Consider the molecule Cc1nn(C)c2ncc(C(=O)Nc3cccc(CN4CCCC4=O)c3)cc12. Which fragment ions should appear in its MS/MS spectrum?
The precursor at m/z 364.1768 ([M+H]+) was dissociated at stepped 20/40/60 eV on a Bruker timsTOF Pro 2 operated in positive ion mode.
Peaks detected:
m/z 132.045 (999) (C8H6NO+); 145.064 (143) (C10H9O+); 146.072 (161) (C8H8N3+); 174.067 (372) (C9H8N3O+); 279.124 (849) (C16H15N4O+); 364.177 (641) (C20H22N5O2+).
